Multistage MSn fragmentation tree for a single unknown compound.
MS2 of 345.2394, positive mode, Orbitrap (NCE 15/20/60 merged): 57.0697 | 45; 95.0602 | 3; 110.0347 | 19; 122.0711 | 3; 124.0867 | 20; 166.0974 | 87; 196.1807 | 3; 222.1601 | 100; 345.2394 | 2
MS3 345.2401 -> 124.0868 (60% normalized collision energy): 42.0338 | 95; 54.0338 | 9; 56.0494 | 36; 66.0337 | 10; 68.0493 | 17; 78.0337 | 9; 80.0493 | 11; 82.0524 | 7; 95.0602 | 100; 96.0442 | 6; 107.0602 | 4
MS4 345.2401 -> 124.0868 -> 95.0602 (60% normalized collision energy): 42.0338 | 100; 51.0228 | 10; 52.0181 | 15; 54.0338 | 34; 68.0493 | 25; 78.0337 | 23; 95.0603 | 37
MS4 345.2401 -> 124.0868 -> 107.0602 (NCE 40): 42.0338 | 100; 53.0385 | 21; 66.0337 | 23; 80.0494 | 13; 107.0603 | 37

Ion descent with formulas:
C18H29N6O+ -(C12H19N3O)-> C6H10N3+ -(CH3N)-> C5H7N2+
C18H29N6O+ -(C12H19N3O)-> C6H10N3+ -(H3N)-> C6H7N2+
Which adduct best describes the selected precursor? [M+H]+. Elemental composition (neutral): C18H28N6O. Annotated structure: Cc1nccc(CNC(=O)Nc2cc(C(C)(C)C)nn2C(C)(C)C)n1.
